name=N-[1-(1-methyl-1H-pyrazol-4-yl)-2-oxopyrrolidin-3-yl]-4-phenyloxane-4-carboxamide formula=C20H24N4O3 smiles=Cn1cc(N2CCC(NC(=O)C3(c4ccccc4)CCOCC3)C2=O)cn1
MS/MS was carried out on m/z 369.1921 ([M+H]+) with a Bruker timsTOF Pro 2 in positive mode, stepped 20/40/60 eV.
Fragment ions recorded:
strong (>30%): 91.055 131.086 161.096 164.082 181.108 369.192
medium (5-30%): 103.055 105.070 110.072 115.055 117.070 128.062 143.086 191.093 351.182
weak (<5%): 83.050 116.062 127.055 133.065 133.101
